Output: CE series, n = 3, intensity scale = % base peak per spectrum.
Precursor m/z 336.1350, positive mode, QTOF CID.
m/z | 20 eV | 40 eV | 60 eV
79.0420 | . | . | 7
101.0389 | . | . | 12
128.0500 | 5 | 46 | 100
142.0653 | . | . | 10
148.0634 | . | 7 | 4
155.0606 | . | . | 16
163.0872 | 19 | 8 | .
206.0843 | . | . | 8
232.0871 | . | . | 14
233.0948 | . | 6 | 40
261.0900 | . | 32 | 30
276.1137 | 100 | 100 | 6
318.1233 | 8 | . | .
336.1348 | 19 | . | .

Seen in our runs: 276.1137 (C17H14N3O+) tops the low-energy scan, 128.0500 (C9H6N+) tops the high-energy scan.
{"adduct": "[M+H]+", "fragments": "276.1137 C17H14N3O+, 232.0871 C15H10N3+, 163.0872 C9H11N2O+, 155.0606 C10H7N2+, 128.0500 C9H6N+", "formula": "C19H17N3O3", "smiles": "COc1ccc(NC(C)=O)c(NC(=O)c2nccc3ccccc23)c1"}
